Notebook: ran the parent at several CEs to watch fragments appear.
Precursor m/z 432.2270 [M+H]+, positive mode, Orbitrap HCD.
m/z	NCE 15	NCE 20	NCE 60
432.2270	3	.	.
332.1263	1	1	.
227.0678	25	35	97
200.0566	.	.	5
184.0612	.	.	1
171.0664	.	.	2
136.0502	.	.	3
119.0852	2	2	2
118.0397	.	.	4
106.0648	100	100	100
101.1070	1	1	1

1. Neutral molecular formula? C22H25N9O
2. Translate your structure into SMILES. CN1CCN(Cc2ccc(NC(=O)c3[nH]ncc3Nc3ncnc4[nH]ccc34)cc2)CC1
